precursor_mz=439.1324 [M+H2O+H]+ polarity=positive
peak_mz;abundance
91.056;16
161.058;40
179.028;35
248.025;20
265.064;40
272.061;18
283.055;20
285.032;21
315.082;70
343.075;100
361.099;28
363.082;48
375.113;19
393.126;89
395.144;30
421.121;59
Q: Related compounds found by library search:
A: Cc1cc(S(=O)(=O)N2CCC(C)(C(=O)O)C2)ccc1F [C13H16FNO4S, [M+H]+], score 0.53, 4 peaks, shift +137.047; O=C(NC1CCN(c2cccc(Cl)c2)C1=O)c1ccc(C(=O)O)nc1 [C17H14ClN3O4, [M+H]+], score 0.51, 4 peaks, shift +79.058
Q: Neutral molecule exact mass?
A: 420.1144
Q: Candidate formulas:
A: C16H25F4O4PS (-0.4 ppm), C23H20N2O4S (+0.4 ppm), C13H21N6O8P (-3.1 ppm), C15H25Cl2F3N4S (+3.9 ppm), C18H26ClFN2O2S2 (+8.9 ppm); 239 CHNOPSFCl formulas within 10 ppm
Q: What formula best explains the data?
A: C23H20N2O4S
Q: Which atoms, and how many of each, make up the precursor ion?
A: C23H23N2O5S+
Q: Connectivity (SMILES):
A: COc1ccc(OC)c(C=c2sc3nc(=O)c(Cc4ccccc4)c(C)n3c2=O)c1
Q: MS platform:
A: Bruker timsTOF Pro 2
Q: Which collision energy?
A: 40 eV
Q: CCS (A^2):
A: 204.9
